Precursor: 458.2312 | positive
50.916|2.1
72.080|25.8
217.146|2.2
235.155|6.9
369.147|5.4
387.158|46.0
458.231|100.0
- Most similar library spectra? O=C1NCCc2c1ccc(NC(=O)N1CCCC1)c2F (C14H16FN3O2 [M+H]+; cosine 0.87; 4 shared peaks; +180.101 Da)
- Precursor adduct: [M+H]+
- Which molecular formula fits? C24H32ClN5O2
- Functional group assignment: amide, alcohol, secondary amine, benzene ring, piperazine, pyrimidine, aryl chloride
- In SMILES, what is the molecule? CC(C)NCC(C(=O)N1CCN(c2ncnc3c2C(C)CC3O)CC1)c1ccc(Cl)cc1
- Can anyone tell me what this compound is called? Ipatasertib
- MS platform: Orbitrap ID-X
- Which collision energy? NCE 20
